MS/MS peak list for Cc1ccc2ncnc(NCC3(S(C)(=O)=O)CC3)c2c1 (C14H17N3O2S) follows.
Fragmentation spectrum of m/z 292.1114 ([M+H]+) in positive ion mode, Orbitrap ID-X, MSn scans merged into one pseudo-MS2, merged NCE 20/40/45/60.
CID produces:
m/z (Th)	INTENSITY	assignment
292.1115	100	C14H18N3O2S+
160.0869	28	C9H10N3+
172.0870	21	C10H10N3+
81.0002	14	CH5O2S+
212.1186	13	C13H14N3+
197.1075	9	C13H13N2+
143.0603	9	C9H7N2+
133.0318	8	C5H9O2S+
